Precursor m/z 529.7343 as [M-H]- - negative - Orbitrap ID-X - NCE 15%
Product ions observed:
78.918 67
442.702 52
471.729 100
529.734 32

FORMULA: C11H9Br4N3O2
GROUPS: carboxylic acid; aniline nitrogen; benzene ring; imidazole; aryl bromide
SMILES: CN(C)c1nc2c(Br)c(Br)c(Br)c(Br)c2n1CC(=O)O
NAME: TMCB
